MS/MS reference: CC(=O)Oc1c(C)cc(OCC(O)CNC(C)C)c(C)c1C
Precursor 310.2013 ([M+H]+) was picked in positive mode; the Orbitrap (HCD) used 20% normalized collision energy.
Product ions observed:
72.080 6 C4H10N+
74.060 2 C3H8NO+
98.096 5 C6H12N+
116.107 12 C6H14NO+
191.106 7 C12H15O2+
207.101 2 C12H15O3+
233.117 9 C14H17O3+
268.154 4 C14H22NO4+
310.201 100 C17H28NO4+
